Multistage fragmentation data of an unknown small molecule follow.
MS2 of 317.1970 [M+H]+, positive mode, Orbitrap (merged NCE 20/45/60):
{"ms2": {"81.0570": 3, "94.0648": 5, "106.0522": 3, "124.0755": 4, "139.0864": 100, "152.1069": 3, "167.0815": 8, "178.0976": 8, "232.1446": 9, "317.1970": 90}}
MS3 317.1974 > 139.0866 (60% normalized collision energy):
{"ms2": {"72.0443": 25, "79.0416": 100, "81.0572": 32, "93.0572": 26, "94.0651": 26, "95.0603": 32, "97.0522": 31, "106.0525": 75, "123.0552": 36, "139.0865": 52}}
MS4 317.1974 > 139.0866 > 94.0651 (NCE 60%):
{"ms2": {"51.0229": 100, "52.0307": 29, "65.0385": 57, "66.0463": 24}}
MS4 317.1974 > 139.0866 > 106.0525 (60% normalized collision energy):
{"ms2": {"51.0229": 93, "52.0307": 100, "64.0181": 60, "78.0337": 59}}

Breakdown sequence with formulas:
C17H25N4O2+ -(C10H14N2O)-> C7H11N2O+ -(CH3NO)-> C6H8N+
C17H25N4O2+ -(C10H14N2O)-> C7H11N2O+ -(CH5O)-> C6H6N2+
Formula	C17H24N4O2
Smiles	CN(C)c1ccnc(C(=O)N2CCC(N3CCCC3=O)CC2)c1
